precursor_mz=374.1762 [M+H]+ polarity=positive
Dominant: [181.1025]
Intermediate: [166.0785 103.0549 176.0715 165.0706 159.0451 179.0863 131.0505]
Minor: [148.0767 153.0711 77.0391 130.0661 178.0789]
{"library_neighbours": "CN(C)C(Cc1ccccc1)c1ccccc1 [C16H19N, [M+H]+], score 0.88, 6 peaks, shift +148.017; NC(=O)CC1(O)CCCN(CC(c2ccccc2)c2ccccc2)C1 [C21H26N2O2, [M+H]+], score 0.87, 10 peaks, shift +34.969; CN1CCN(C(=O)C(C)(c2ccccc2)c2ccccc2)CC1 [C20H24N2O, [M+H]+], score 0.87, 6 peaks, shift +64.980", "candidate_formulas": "C11H22F3N7O4 (+1.0 ppm), C14H30ClFN3O3P (-2.2 ppm), C16H27F4NO2S (-2.5 ppm), C24H23NO3 (+3.0 ppm), C11H23ClF3N9 (-7.5 ppm); 71 CHNOPSFCl formulas within 10 ppm", "formula": "C24H23NO3", "fragments": "181.1025 C14H13+, 179.0863 C14H11+, 176.0715 C10H10NO2+, 159.0451 C10H7O2+, 148.0767 C9H10NO+, 131.0505 C9H7O+, 103.0549 C8H7+", "rdbe": "14", "smiles": "O=C(CCc1ccccc1C(=O)O)NC(Cc1ccccc1)c1ccccc1", "instrument": "Bruker timsTOF Pro 2", "collision_energy": "20/40/60 eV combined", "ccs": "190.4"}
